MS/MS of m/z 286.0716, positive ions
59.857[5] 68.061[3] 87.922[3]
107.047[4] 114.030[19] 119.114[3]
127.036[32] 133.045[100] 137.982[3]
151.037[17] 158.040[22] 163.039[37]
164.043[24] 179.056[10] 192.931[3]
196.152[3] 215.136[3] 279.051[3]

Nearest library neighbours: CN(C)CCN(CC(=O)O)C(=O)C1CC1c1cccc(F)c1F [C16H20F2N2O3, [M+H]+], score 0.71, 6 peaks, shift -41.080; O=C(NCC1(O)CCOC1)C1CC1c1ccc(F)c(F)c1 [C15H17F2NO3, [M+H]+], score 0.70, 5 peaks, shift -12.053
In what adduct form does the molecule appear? [M+H-H2O]+
Formula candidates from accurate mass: C7H15ClFN5O5 (+1.0 ppm), C13H15F2NO3S (+2.7 ppm), C7H18ClN5O4S (-6.3 ppm); 47 CHNOPSFCl formulas within 10 ppm
Formula: C13H15F2NO3S
What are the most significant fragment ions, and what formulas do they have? 164.043 C10H6F2+; 158.040 C10H5FN+; 151.037 C9H5F2+; 133.045 C9H6F+; 127.036 C7H5F2+
Any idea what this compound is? 1-(cyclopropanesulfonyl)-5-(2,5-difluorophenyl)pyrrolidin-3-ol
Structure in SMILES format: O=S(=O)(C1CC1)N1CC(O)CC1c1cc(F)ccc1F
Instrument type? Bruker timsTOF Pro 2
Collision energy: 60 eV
CCS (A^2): 158.8
